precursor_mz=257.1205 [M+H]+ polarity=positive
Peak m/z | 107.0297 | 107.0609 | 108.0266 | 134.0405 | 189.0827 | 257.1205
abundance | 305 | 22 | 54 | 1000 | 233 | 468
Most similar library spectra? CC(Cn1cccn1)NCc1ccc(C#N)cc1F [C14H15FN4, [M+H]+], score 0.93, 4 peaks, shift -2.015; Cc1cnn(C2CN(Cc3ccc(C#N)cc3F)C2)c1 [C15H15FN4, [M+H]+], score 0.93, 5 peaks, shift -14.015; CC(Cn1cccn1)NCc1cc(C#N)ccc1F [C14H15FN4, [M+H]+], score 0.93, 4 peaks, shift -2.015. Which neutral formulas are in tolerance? C14H13FN4 (+3.1 ppm), C10H18F2O5 (+3.9 ppm), C10H22Cl2N2O (+9.0 ppm); 18 CHNOPSFCl formulas within 10 ppm. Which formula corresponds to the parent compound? C14H13FN4. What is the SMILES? N#Cc1ccc(CN2CC(n3cccn3)C2)c(F)c1. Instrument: Bruker timsTOF Pro 2. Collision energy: stepped 20/40/60 eV. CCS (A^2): 160.7.
